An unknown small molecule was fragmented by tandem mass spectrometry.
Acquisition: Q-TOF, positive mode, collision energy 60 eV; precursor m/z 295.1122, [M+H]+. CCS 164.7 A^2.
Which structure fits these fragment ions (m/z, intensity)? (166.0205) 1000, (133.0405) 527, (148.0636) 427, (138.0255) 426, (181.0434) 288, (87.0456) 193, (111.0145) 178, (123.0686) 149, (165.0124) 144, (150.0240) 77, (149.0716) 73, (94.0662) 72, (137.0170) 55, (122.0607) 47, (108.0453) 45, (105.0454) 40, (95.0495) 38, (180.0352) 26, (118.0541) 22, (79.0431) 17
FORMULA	C14H18N2O3S
SMILES	COc1ccc2nc(SCCC3OCCCO3)[nH]c2c1
